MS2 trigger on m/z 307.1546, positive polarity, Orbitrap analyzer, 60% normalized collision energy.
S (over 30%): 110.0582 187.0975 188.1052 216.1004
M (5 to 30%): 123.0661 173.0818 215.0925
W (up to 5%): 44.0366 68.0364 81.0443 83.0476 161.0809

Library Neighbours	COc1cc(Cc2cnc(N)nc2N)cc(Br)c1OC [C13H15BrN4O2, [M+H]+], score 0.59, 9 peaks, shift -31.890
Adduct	[M+H]+
Formula	C18H18N4O
Name	5-[(4-Benzyloxy)benzyl]-2,4-diaminopyrimidine
Smiles	Nc1ncc(Cc2ccc(OCc3ccccc3)cc2)c(N)n1
